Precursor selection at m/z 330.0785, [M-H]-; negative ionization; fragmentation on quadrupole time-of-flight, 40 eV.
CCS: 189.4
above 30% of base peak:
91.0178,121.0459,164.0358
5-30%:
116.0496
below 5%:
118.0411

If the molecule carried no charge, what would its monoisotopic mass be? 331.0856. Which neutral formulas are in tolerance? C17H14FNO5 (+0.5 ppm), C12H18Cl2F3N3 (+8.4 ppm), C12H20F3NO2S2 (-9.0 ppm); 73 CHNOPSFCl formulas within 10 ppm. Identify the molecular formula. C17H14FNO5. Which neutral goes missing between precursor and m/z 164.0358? C9H7FO2. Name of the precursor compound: 3-[(1,3-dioxaindan-4-yl)formamido]-3-(4-fluorophenyl)propanoic acid. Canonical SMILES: O=C(O)CC(NC(=O)c1cccc2c1OCO2)c1ccc(F)cc1.
